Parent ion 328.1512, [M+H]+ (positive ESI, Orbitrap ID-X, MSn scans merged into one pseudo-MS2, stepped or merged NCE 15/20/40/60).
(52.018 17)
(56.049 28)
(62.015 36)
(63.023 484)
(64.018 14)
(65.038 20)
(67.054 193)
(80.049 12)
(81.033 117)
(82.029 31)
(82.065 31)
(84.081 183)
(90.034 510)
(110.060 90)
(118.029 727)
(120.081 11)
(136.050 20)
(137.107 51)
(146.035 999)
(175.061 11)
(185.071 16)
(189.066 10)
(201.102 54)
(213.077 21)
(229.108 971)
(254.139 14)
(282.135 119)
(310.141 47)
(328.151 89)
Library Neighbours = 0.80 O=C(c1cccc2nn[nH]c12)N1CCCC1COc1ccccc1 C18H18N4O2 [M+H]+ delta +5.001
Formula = C15H17N7O2
Fragments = 229.108 C12H13N4O+; 146.035 C7H4N3O+; 110.060 C6H8NO+; 90.034 C6H4N+; 84.081 C5H10N+; 81.033 C5H5O+; 67.054 C5H7+; 63.023 C5H3+
Diagnostic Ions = 84.081 = tetrahydropyridinium (piperidine type)
Groups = amide; alcohol; benzene ring; piperidine
Smiles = O=C(c1ccc2n[nH]nc2c1)N1CCCC(n2cc(CO)nn2)C1
